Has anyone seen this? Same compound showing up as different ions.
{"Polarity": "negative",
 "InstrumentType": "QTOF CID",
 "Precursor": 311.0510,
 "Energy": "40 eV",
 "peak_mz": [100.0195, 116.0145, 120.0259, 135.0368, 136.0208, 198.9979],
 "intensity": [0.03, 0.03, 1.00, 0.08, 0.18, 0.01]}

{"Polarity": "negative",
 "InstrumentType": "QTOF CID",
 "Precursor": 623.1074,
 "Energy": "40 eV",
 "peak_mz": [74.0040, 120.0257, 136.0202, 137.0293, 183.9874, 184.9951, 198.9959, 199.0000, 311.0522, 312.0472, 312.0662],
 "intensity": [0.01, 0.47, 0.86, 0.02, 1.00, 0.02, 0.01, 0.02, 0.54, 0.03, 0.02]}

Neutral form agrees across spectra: 312.0583 from 311.0510 as [M-H]-, 312.0573 from 623.1074 as [2M-H]-.
{"formula": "C13H13FN2O4S", "fragments": "from the [2M-H]- precursor, 183.9874 C7H3FNO2S-, 120.0257 C7H3FN-", "smiles": "CC1(C(=O)O)CCCN1S(=O)(=O)c1cccc(F)c1C#N"}
